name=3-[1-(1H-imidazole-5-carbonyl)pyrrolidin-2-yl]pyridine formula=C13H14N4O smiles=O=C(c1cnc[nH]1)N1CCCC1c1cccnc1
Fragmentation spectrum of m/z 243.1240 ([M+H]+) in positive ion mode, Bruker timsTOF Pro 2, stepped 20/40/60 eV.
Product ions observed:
picco 95.0246: 59 <C4H3N2O+> / picco 117.0579: 25 <C8H7N+> / picco 118.0654: 12 <C8H8N+> / picco 120.0812: 11 <C8H10N+> / picco 130.0657: 32 <C9H8N+> / picco 132.0814: 61 <C9H10N+> / picco 149.1079: 54 <C9H13N2+> / picco 243.1247: 100 <C13H15N4O+>
